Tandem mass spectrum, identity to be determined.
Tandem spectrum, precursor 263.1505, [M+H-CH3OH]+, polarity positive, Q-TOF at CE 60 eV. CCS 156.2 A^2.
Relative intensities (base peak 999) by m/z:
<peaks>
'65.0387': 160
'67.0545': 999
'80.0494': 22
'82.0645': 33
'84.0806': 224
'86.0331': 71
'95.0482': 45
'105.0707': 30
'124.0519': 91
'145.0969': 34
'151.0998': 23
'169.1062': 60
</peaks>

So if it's [M+H-CH3OH]+, the molecule itself is 263.1505 + 31.0189 = 294.1694 Da.
14 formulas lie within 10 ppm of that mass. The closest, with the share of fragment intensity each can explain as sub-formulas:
C14H22N4O3 +0.8 ppm, 100%
C11H23FN4O4 -3.0 ppm, 100%
C8H23N8O2P +4.4 ppm, 100%
Result: C14H22N4O3 (+0.8 ppm, RDBE 6). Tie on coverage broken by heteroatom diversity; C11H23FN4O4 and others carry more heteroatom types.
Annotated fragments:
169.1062 C7H13N4O+, loss of C6H6O
124.0519 C5H6N3O+, loss of C8H13NO
95.0482 C6H7O+, loss of C7H12N4O
86.0331 C2H4N3O+, loss of C11H15NO
84.0806 C5H10N+, loss of C8H9N3O2; tetrahydropyridinium (piperidine type)
67.0545 C5H7+, loss of C8H12N4O2
65.0387 C5H5+, loss of C8H14N4O2
Product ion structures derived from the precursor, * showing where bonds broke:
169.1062 *N1CCC(n2cn[nH]c2=O)CC1
95.0482 *C(=O)C1CCC(*)C1
86.0331 *n1cn[nH]c1=O
84.0806 *C1CCN(*)CC1
The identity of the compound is COC1CCC(C(=O)N2CCC(n3cn[nH]c3=O)CC2)C1, formula C14H22N4O3.
